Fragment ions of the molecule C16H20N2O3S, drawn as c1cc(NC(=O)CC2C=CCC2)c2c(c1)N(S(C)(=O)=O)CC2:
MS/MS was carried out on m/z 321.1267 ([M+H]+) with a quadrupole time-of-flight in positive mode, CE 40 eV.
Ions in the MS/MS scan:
strong (>30%): 116.050 131.061 132.068 133.076
medium (5-30%): 117.057 159.056 160.063 161.071
CCS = 177.9
